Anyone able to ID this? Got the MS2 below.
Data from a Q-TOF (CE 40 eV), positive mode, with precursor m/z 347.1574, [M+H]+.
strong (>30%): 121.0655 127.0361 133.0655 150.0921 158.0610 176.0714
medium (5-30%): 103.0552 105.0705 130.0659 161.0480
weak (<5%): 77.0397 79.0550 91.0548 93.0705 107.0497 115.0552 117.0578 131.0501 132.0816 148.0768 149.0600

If [M+H]+ is correct, the neutral compound is 347.1574 - 1.0073 = 346.1501 Da.
Elemental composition C19H20F2N2O2 (+2.4 ppm, RDBE 10), picked from 65 formulas within 10 ppm.
Interpreting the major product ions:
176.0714 C10H10NO2+, loss of C9H11F2N
161.0480 C9H7NO2+, loss of C10H14F2N
127.0361 C7H5F2+, loss of C12H16N2O2
Substructure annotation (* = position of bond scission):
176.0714 *C(=O)N1CCc2ccc(O)cc2C1
127.0361 *Cc1c(F)cccc1F
Identification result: N-[1-(2,6-difluorophenyl)propan-2-yl]-7-hydroxy-1,2,3,4-tetrahydroisoquinoline-2-carboxamide (C19H20F2N2O2) with SMILES c1(CC(C)NC(=O)N2CCc3ccc(O)cc3C2)c(F)cccc1F.
